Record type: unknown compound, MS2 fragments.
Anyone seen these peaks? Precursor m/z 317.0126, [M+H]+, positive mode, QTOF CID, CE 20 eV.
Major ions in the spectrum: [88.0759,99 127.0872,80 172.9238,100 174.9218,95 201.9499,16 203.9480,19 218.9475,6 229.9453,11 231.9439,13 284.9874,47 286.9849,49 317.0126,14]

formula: C11H13BrN2O4
smiles: COCCN1CN(C(=O)c2occc2Br)CC1=O
